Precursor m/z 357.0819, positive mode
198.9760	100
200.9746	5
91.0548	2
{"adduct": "[M+H]+", "formula": "C15H21BrN2O3", "fragments": "198.9760 C8H8BrO+", "diagnostic_ions": "91.0548 = benzyl/tropylium", "name": "1-[(2-bromo-4-methoxyphenyl)methyl]-2-(methoxymethyl)pyrrolidine-2-carboxamide", "smiles": "COCC1(C(N)=O)CCCN1Cc1ccc(OC)cc1Br", "instrument": "Bruker timsTOF Pro 2", "collision_energy": "40 eV", "ccs": "170.9"}
